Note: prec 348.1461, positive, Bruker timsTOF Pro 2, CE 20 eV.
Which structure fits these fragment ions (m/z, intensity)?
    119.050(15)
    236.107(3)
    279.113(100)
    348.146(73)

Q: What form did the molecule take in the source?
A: [M+H]+
Q: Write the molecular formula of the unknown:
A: C19H17N5O2
Q: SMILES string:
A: c1cc2c(cc1NC(=O)c1ccc(Cn3cncn3)cc1)C(=O)NCC2
